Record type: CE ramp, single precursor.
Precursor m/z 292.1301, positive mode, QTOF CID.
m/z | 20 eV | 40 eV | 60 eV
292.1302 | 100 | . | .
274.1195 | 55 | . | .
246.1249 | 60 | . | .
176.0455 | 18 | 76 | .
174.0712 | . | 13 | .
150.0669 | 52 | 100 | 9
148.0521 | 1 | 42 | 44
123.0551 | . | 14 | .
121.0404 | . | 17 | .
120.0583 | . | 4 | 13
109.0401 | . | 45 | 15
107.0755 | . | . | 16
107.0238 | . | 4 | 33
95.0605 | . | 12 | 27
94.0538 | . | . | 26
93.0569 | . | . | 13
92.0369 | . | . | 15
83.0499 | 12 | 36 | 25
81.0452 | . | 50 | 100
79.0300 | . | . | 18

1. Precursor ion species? [M+H]+
2. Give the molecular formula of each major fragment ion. 274.1195 C14H16N3O3+, 246.1249 C13H16N3O2+, 176.0455 C8H6N3O2+, 150.0669 C7H8N3O+, 148.0521 C7H6N3O+, 121.0404 C6H5N2O+, 120.0583 C6H6N3+, 93.0569 C6H7N+
3. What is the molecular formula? C14H17N3O4
4. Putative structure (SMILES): Cc1noc2ncc(NC(=O)CC(C)(C)CC(=O)O)cc12
